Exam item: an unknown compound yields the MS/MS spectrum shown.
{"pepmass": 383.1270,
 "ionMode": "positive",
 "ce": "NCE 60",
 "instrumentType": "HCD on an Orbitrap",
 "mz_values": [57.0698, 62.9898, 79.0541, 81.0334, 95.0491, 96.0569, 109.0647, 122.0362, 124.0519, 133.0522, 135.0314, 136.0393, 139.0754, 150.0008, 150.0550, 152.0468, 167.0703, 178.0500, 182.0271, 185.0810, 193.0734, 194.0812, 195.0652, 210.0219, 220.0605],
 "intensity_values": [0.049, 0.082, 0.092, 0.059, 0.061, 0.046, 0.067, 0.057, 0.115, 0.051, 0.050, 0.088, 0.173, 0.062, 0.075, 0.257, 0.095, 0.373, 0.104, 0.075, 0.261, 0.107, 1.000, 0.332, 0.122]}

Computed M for [M+H]+: 383.1270 - 1.0073 = 382.1197
78 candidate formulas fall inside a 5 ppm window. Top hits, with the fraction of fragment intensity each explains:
C17H22N2O6S -0.4 ppm, 100%
C15H16F2N6O4 -1.0 ppm, 96%
C11H23N6O5PS +2.4 ppm, 97%
Consensus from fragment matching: C17H22N2O6S (-0.4 ppm error, RDBE 8).
The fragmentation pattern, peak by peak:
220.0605 C11H10NO4+, loss of C6H13NO2S
167.0703 C9H11O3+, loss of C8H12N2O3S
152.0468 C8H8O3+, loss of C9H15N2O3S
139.0754 C8H11O2+, loss of C9H12N2O4S
124.0519 C7H8O2+, loss of C10H15N2O4S
109.0647 C7H9O+, loss of C10H14N2O5S
62.9898 CH3OS+, loss of C16H20N2O5
Assign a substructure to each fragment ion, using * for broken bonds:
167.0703 *c1cc(OC)c(OC)c(OC)c1
Which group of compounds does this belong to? Anisoles
The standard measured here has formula C17H22N2O6S and structure CCCCOC(=O)CSc1nnc(-c2cc(OC)c(OC)c(OC)c2)o1.
